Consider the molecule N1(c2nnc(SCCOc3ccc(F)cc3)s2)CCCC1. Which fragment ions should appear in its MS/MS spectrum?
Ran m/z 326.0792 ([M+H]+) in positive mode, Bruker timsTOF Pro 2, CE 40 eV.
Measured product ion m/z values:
m/z|intensity|ion
70.066|20|C4H8N+
82.065|2|
91.055|6|C7H7+
95.029|3|C6H4F+
96.069|2|
97.077|26|
101.017|7|
102.038|17|
109.045|9|C7H6F+
111.061|6|C7H8F+
114.038|53|
115.036|5|
119.050|2|C8H7O+
129.049|33|
139.056|7|C8H8FO+
158.992|2|
187.024|100|
188.032|69|
214.048|9|
326.081|8|C14H17FN3OS2+
